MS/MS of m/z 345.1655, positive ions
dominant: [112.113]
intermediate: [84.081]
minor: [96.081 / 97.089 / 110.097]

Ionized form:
[M+H]+
Neutral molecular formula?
C16H25FN2O3S
Major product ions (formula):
112.113 C7H14N+; 84.081 C5H10N+
Do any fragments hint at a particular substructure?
84.081 = tetrahydropyridinium (piperidine type)
Inferred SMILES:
CCN1CCC(N(C)S(=O)(=O)c2ccc(OC)c(F)c2C)CC1
Identify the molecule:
N-(1-ethylpiperidin-4-yl)-3-fluoro-4-methoxy-N,2-dimethylbenzene-1-sulfonamide
Instrument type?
Bruker timsTOF Pro 2
Energy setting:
40 eV
Collision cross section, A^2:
175.8
